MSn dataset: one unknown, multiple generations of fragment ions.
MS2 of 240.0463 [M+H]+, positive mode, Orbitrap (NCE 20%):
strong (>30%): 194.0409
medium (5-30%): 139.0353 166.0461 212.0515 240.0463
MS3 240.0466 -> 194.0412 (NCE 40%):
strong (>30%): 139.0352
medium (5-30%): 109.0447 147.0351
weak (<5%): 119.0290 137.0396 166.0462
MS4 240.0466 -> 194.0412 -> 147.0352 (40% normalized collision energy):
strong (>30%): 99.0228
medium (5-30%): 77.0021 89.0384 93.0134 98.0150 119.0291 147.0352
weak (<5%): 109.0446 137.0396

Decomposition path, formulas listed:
C11H8F2NO3+ -(CH2O2)-> C10H6F2NO+
Predicted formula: C11H7F2NO3. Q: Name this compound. 2-[2-(3,4-difluorophenyl)-1,3-oxazol-4-yl]acetic acid. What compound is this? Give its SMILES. O=C(O)Cc1coc(-c2ccc(F)c(F)c2)n1.
